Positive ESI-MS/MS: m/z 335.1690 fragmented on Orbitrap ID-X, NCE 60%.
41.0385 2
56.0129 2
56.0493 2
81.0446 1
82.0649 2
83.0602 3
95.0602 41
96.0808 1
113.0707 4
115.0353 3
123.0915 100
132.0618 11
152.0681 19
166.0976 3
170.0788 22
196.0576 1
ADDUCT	[M+H]+
CANDIDATE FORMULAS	C14H21F3N4O2 (+0.2 ppm), C17H20F2N4O (+3.6 ppm), C11H23ClN8O2 (-4.6 ppm); 19 CHNOPSFCl formulas within 5 ppm
FORMULA	C14H21F3N4O2
FRAGMENTS	170.0788 C6H11F3NO+, 123.0915 C7H11N2+, 95.0602 C5H7N2+
SMILES	Cc1cc(CC(C)NC(=O)N2CCC(O)(C(F)(F)F)CC2)n[nH]1
